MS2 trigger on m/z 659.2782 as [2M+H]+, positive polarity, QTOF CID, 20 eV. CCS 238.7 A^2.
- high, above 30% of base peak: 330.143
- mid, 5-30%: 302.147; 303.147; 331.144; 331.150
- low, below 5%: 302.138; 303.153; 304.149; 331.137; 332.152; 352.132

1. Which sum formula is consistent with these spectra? C15H18F3N3O2
